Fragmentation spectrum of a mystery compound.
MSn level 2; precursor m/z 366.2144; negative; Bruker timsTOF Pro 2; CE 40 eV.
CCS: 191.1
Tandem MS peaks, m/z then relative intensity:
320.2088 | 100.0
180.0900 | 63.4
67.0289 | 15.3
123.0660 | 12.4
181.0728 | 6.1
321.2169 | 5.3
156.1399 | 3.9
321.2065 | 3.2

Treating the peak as [M+HCOO]- leaves a neutral of 366.2144 - 44.9982 = 321.2162 Da.
formula_candidates=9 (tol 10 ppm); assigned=C16H27N5O2; error=-0.9 ppm; rdbe=6
With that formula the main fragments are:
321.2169 C16H27N5O2-, loss of CHO2
320.2088 C16H26N5O2-, loss of formic acid from the adduct (CH2O2)
181.0728 C7H9N4O2-, loss of C10H19NO2
180.0900 C7H10N5O-, loss of C10H18O3
156.1399 C9H18NO-, loss of C8H10N4O3
The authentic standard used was 3-ethyl-N-({7-methyl-8-oxo-5H,6H,7H,8H-[1,2,4]triazolo[4,3-a]pyrazin-3-yl}methyl)heptanamide, C16H27N5O2, SMILES CCCCC(CC)CC(=O)NCc1nnc2n1CCN(C)C2=O.
Why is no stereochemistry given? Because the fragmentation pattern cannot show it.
